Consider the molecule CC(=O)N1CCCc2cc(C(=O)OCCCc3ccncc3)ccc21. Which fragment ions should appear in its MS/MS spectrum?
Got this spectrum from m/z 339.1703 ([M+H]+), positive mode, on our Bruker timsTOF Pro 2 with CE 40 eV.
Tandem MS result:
strong (>30%): 120.0813 [C8H10N+]
medium (5-30%): 160.0765 [C10H10NO+] 297.1594 [C18H21N2O2+]
weak (<5%): 92.0498 [C6H6N+] 106.0655 [C7H8N+] 118.0656 [C8H8N+] 134.0970 [C9H12N+] 178.0869 [C10H12NO2+] 202.0867 [C12H12NO2+] 220.0979 [C12H14NO3+]
CCS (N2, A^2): 171.2
